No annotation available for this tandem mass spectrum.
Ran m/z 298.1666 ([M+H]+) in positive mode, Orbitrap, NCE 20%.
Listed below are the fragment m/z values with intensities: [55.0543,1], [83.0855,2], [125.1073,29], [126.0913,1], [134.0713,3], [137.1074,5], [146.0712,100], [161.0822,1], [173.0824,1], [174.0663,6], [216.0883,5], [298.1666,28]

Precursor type [M+H]+; M(neutral) = 298.1666 - 1.0073 = 297.1593 Da.
Candidates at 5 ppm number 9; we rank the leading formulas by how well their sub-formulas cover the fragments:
C16H19N5O +1.2 ppm, 100%
C13H20FN5O2 -2.6 ppm, 92%
C14H24N3O2P -4.3 ppm, 91%
In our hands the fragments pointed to C16H19N5O: +1.2 ppm, RDBE 10.
Proposed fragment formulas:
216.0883 C10H10N5O+, loss of C6H10
146.0712 C8H8N3+, loss of C8H12N2O
137.1074 C8H13N2+, loss of C8H7N3O
125.1073 C7H13N2+, loss of C9H7N3O
Substructures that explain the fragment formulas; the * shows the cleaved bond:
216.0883 *c1noc(Cn2ncc3cc(C)cnc32)n1
146.0712 *Cn1ncc2cc(C)cnc21
Spectrum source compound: Cc1cnc2c(cnn2Cc2nc(C3CCCCC3)no2)c1, C16H19N5O.
